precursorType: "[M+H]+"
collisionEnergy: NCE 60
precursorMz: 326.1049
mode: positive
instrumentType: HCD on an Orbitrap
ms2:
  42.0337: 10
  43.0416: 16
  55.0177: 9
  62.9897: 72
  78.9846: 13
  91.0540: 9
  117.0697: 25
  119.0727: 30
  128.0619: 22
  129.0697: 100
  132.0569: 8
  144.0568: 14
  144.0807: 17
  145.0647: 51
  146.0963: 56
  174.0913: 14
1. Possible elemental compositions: C9H17F5N3O2P (-0.7 ppm), C10H19F4NO4S (+1.6 ppm), C18H16ClN3O (-1.7 ppm), C15H19NO5S (-2.4 ppm); 25 CHNOPSFCl formulas within 5 ppm
2. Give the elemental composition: C15H19NO5S
3. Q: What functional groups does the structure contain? carboxylic acid; amide; sulfone; benzene ring; pyrrolidine
4. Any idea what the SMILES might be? CC(C(=O)N1CC(C(=O)O)C(c2ccccc2)C1)S(C)(=O)=O
